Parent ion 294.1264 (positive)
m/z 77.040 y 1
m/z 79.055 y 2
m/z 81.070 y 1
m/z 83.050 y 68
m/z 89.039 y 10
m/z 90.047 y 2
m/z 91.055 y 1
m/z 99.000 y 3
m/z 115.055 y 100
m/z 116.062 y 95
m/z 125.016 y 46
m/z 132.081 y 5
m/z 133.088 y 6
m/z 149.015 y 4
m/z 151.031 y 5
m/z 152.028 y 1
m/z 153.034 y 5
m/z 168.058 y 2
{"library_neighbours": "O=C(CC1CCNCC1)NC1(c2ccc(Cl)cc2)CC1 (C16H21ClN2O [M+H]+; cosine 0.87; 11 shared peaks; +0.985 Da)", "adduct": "[M+H]+", "formula": "C16H20ClNO2", "fragments": "125.016 C7H6Cl+; 116.062 C9H8+; 115.055 C9H7+; 89.039 C7H5+; 83.050 C5H7O+", "smiles": "O=C(CC1CCOCC1)NC1CC1c1ccc(Cl)cc1", "instrument": "Bruker timsTOF Pro 2", "collision_energy": "60 eV", "ccs": "176.9"}
